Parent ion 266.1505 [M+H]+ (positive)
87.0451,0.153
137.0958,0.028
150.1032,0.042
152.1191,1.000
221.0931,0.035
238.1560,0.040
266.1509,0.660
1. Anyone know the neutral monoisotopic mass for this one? 265.1426
2. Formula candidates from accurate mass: C13H19N3O3 (+2.2 ppm), C8H20ClN7O (+5.4 ppm), C11H16FN7 (-7.2 ppm), C13H19F4N (-8.1 ppm); 10 CHNOPSFCl formulas within 10 ppm
3. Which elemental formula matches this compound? C13H19N3O3
4. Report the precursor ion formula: C13H20N3O3+
5. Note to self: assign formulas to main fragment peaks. 152.1191 C8H14N3+; 150.1032 C8H12N3+; 87.0451 C4H7O2+
6. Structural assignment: CN(C)c1ncccc1N(C)C(=O)C1COCCO1
7. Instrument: Bruker timsTOF Pro 2
8. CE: 20 eV
9. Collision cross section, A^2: 159.7
